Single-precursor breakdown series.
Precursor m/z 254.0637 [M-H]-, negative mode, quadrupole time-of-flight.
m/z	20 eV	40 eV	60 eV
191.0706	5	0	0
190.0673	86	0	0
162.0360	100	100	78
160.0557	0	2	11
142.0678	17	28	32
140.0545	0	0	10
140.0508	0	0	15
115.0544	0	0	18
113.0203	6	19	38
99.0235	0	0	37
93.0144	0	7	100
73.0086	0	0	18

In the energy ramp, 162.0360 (C9H5FNO-) starts as the base peak and 93.0144 (C6H2F-) ends as it.
Fragment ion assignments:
190.0673 C11H9FNO-, 162.0360 C9H5FNO-, 160.0557 C10H7FN-, 113.0203 C6H3F2-, 93.0144 C6H2F-, 73.0086 C6H-
Candidate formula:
C12H11F2NO3
Best-matching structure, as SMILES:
O=C(O)C1CCCN1C(=O)c1cccc(F)c1F
Chemical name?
(2R)-1-(2,3-difluorobenzoyl)pyrrolidine-2-carboxylic acid
